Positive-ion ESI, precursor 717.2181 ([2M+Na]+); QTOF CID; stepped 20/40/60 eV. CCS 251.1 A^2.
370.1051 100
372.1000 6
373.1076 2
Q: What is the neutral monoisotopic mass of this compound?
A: 347.1149
Q: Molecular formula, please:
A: C16H18ClN5O2
Q: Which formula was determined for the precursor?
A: C32H36Cl2N10NaO4+
